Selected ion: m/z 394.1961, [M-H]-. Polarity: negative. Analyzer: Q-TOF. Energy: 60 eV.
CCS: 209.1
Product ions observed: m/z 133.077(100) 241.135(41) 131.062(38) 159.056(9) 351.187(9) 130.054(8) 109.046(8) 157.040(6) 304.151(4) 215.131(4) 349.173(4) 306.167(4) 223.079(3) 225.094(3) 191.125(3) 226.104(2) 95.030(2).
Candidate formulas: C10H28F3N9O2S (-1.3 ppm), C13H27F2N9OS (+1.6 ppm), C12H29ClF3N7O2 (+2.6 ppm), C23H26FN3O2 (+6.3 ppm), C17H29ClF3N5 (-7.5 ppm); 62 CHNOPSFCl formulas within 10 ppm
Anyone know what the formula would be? C23H26FN3O2
Proposed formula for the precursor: C23H25FN3O2-
Please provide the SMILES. NC(=O)N1CCc2ccc(NC(=O)C3(Cc4cccc(F)c4)CCCCC3)cc21
Can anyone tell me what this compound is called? 6-{1-[(3-fluorophenyl)methyl]cyclohexaneamido}-2,3-dihydro-1H-indole-1-carboxamide
